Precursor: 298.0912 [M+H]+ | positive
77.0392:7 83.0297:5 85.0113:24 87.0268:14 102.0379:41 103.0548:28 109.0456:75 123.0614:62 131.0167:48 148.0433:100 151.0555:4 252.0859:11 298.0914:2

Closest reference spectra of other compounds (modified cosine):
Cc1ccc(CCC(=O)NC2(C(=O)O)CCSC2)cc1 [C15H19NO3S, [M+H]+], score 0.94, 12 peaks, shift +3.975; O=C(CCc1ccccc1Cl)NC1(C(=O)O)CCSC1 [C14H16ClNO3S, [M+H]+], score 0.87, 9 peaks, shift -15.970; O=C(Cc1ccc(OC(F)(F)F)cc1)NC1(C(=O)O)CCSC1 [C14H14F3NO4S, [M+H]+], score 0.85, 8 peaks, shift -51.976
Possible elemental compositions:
C7H16FN7OS2 (-0.9 ppm), C14H16FNO3S (+1.5 ppm), C6H15ClF3N5O3 (+8.0 ppm); 38 CHNOPSFCl formulas within 10 ppm
Identify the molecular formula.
C14H16FNO3S
Elemental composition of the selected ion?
C14H17FNO3S+
Which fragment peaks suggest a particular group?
109.0456 = fluorobenzyl
Detected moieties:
carboxylic acid; amide; thioether; benzene ring; aryl fluoride
What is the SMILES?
O=C(CCc1ccc(F)cc1)NC1(C(=O)O)CCSC1
Instrument:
Bruker timsTOF Pro 2
Collision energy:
stepped 20/40/60 eV
Collision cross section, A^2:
159.3
